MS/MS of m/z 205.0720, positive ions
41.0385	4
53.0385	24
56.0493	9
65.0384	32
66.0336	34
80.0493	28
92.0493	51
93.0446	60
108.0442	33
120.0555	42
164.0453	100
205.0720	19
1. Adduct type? [M+H]+
2. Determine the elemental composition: C9H8N4O2
3. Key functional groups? carboxylic acid; pyridine
4. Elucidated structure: Cc1nn(-c2cccnc2)nc1C(=O)O
5. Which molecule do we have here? 5-methyl-2-(pyridin-3-yl)-2H-1,2,3-triazole-4-carboxylic acid
6. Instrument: Orbitrap ID-X, MSn scans merged into one pseudo-MS2
7. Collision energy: merged NCE 15/20/40/60
